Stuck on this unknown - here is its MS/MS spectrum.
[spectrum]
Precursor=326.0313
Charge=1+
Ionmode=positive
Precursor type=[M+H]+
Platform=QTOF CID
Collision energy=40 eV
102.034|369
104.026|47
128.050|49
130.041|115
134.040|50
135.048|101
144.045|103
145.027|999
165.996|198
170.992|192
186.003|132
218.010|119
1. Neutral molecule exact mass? 325.0232
2. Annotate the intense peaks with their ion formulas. 145.027 C7H4F3+
3. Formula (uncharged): C11H10F3NO5S
4. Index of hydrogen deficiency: 6
5. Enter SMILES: OC(=O)C1(O)CN(S(=O)(=O)c2ccccc2C(F)(F)F)C1
6. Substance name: 3-hydroxy-1-[2-(trifluoromethyl)benzenesulfonyl]azetidine-3-carboxylic acid
